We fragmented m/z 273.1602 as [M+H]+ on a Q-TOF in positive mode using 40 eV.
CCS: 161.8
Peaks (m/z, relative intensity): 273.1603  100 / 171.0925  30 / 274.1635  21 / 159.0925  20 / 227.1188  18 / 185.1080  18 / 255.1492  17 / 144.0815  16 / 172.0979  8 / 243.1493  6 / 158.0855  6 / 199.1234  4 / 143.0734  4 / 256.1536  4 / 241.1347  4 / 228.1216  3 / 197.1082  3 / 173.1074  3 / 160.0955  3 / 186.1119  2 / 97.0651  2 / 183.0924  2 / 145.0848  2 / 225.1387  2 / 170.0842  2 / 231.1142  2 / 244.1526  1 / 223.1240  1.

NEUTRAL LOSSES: H2O (water) to 255.1492, CH2O (formaldehyde) to 243.1493, C4H8O2 (C4H8O2) to 185.1080
FORMULA: C16H20N2O2
SMILES: Cc1cc(N2CCCC(O)(CO)C2)c2ccccc2n1
